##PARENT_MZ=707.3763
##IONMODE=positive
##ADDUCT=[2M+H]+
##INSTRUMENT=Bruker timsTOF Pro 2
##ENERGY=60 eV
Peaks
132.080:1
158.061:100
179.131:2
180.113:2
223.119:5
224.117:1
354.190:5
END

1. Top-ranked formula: C19H23N5O2
2. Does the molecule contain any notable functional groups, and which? amide; alcohol; benzene ring; indole
3. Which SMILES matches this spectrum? Cn1cnnc1C1CC(O)C(CNC(=O)c2cn(C)c3ccccc23)C1
